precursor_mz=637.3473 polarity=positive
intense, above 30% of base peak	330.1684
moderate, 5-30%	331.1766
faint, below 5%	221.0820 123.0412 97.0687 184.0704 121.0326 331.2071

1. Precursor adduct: [2M+Na]+
2. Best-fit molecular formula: C17H25NO4
3. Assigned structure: CCc1occc1C(=O)N1CC(C)(C)OC2(CCCOC2)C1
4. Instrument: Bruker timsTOF Pro 2
5. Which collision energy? 60 eV
6. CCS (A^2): 247.2
